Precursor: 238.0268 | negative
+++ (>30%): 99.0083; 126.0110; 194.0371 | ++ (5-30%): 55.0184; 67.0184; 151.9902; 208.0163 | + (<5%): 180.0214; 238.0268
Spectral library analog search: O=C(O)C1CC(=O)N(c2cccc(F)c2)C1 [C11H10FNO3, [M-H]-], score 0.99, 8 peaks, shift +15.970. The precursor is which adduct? [M-H]-. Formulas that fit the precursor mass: C7H8F3N3OS (+0.2 ppm), C9H6FN3O4 (-0.7 ppm), C5H10F4NO3P (+2.7 ppm), C11H10ClNO3 (-3.5 ppm); 9 CHNOPSFCl formulas within 5 ppm. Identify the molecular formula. C11H10ClNO3. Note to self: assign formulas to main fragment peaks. 208.0163 C10H7ClNO2-; 194.0371 C10H9ClNO-; 126.0110 C6H5ClN-; 99.0083 C4H3O3-; 67.0184 C4H3O-. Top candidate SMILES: O=C(O)C1CC(=O)N(c2ccc(Cl)cc2)C1. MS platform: Orbitrap ID-X. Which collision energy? 30% (normalized).
